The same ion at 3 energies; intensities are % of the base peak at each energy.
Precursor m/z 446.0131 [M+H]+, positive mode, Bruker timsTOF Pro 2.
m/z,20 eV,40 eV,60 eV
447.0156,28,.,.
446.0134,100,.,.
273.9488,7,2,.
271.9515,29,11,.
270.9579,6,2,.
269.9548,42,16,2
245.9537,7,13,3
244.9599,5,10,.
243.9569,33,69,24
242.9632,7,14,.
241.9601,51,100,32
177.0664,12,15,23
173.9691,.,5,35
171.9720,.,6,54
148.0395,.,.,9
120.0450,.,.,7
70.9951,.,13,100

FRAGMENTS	269.9548 C11H6Cl2NOS+; 241.9601 C10H6Cl2NS+; 177.0664 C9H9N2O2+
FORMULA	C20H13Cl2N3O3S
SMILES	CN1C(=O)c2ccc(NC(=O)Cc3csc(-c4c(Cl)cccc4Cl)n3)cc2C1=O
